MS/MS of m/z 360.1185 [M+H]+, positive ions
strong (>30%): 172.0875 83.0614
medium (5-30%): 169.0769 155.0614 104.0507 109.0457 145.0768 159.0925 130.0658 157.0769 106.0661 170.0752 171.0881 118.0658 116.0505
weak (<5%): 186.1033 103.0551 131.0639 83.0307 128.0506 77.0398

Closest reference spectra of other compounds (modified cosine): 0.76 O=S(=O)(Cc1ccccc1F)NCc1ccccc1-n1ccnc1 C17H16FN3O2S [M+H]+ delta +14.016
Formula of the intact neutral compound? C18H18FN3O2S
Propose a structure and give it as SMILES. Cc1nccn1-c1ccccc1CNS(=O)(=O)Cc1ccccc1F
Instrument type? Bruker timsTOF Pro 2
Collision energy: 60 eV
Collision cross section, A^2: 177.0
